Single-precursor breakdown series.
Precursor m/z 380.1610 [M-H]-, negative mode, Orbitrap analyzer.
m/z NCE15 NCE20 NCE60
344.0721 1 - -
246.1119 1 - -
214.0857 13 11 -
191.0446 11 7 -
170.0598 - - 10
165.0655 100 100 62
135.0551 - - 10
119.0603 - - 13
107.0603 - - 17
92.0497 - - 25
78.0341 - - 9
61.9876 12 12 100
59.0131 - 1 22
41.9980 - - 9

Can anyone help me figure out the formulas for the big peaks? 214.0857 C13H12NO2-; 165.0655 C8H9N2O2-; 119.0603 C7H7N2-; 107.0603 C6H7N2-; 92.0497 C6H6N-; 59.0131 C2H3O2-. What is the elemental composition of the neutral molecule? C21H23N3O4. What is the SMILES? COc1ccc(C2C(C(=O)NCc3ccncc3)OCC(=O)N2C2CC2)cc1.
